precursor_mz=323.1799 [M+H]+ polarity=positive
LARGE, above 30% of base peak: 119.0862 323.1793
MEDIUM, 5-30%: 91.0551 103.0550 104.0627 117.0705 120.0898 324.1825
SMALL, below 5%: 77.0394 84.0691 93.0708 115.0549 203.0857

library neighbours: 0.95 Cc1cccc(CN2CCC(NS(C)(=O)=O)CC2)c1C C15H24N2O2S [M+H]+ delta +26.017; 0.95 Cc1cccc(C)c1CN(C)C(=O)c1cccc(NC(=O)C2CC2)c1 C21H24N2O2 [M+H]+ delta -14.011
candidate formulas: C14H25ClF2N4 (-3.0 ppm), C17H26N2O2S (+3.5 ppm), C9H22F4N6O2 (-4.4 ppm), C10H23FN8OS (+8.3 ppm), C22H26S (-9.0 ppm); 28 CHNOPSFCl formulas within 10 ppm
formula: C17H26N2O2S
fragments: 119.0862 C9H11+, 117.0705 C9H9+, 115.0549 C9H7+, 104.0627 C8H8+, 103.0550 C8H7+, 91.0551 C7H7+, 77.0394 C6H5+
diagnostic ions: 91.0551 = benzyl/tropylium; 77.0394 = phenyl
smiles: C1CC(N2CCN(Cc3ccccc3CC)CC2)CS1(=O)=O
name: 3-{4-[(2-ethylphenyl)methyl]piperazin-1-yl}-1lambda6-thiolane-1,1-dione
instrument: Bruker timsTOF Pro 2
collision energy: stepped 20/40/60 eV
ccs: 177.5
